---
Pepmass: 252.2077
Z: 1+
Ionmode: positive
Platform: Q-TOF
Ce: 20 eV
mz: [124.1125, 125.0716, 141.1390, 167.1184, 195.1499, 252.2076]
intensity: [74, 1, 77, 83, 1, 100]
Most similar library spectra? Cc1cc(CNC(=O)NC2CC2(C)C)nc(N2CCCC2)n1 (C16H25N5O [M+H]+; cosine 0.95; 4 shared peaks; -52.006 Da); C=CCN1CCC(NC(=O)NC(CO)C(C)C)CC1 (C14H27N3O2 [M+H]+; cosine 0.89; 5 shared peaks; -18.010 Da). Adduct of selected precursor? [M+H]+. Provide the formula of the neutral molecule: C14H25N3O. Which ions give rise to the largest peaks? 167.1184 C9H15N2O+; 141.1390 C8H17N2+; 124.1125 C8H14N+. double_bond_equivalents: 4. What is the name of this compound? 3-cyclopentyl-1-[1-(prop-2-en-1-yl)piperidin-4-yl]urea. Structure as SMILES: C(=C)CN1CCC(NC(=O)NC2CCCC2)CC1.
